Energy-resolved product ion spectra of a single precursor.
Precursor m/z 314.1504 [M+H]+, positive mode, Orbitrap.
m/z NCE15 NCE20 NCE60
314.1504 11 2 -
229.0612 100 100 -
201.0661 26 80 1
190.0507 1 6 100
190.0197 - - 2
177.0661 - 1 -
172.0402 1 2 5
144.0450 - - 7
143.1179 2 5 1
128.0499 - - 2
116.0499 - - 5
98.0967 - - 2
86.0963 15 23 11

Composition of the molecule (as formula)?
C17H19N3O3
Top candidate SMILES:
CC1CCN(C(=O)CNC(=O)c2c[nH]c3ccccc3c2=O)C1
